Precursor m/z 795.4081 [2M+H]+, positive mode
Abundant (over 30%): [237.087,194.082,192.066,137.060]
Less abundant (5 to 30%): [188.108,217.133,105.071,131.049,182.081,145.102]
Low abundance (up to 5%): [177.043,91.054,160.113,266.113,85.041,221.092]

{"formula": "C22H27N3O4", "diagnostic_ions": "91.054 = benzyl/tropylium", "smiles": "N(Cc1ccc(OCC(N)=O)c(OC)c1)C(=O)N1CC(C)(C)C1c1ccccc1", "instrument": "Bruker timsTOF Pro 2", "collision_energy": "60 eV", "ccs": "275.3"}
